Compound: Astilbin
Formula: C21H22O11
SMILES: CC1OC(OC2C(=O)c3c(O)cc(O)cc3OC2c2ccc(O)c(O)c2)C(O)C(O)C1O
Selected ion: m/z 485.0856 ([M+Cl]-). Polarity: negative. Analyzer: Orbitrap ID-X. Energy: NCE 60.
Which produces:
65.0033[26] | 83.0139[12] | 107.0140[43] | 123.0453[13] | 125.0246[41] | 133.0297[5] | 135.0454[5] | 150.0324[35] | 151.0038[100] | 151.0402[43] | 152.0116[51] | 153.0195[6] | 175.0401[10] | 177.0193[6] | 178.9987[17] | 180.0065[7] | 199.0398[8] | 217.0503[6] | 241.0501[5] | 285.0393[31]
